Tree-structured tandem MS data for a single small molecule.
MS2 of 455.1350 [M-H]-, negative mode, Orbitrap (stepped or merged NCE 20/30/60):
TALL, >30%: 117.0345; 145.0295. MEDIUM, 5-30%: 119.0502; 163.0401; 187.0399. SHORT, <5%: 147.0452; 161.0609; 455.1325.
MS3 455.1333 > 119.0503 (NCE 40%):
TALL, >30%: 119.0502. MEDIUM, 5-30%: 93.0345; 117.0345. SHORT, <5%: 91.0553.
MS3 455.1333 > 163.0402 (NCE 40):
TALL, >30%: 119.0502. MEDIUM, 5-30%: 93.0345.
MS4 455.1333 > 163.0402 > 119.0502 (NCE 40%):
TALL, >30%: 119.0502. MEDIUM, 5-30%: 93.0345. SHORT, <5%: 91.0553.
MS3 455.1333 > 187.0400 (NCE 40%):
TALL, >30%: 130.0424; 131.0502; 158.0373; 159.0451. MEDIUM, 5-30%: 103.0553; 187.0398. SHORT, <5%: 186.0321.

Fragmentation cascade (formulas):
C24H23O9- -(C16H16O8)-> C8H7O-
C24H23O9- -(C15H16O6)-> C9H7O3- -(CO2)-> C8H7O-
C24H23O9- -(C13H16O6)-> C11H7O3-
- Which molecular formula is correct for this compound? C24H24O9
- SMILES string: O=C(C=Cc1ccc(O)cc1)OCC1OC(OC(=O)C=Cc2ccccc2)C(O)C(O)C1O
